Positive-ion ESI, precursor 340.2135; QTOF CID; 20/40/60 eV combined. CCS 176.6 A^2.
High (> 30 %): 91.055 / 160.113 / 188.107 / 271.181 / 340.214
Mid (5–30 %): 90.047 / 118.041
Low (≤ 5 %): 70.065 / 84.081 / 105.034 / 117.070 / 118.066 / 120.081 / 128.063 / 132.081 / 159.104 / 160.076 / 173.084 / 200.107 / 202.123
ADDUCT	[M+H]+
PRECURSOR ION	C19H26N5O+
DIAGNOSTIC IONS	91.055 = benzyl/tropylium, 70.065 = pyrrolinium (proline/pyrrolidine immonium)
FORMULA	C19H25N5O
SMILES	O=C(c1ccc(CN2CCCC2Cn2cncn2)cc1)N1CCCC1
